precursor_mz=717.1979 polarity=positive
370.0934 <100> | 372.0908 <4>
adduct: [2M+Na]+
formula: C17H18ClN3O3
instrument: Bruker timsTOF Pro 2
collision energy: 20 eV
ccs: 275.1
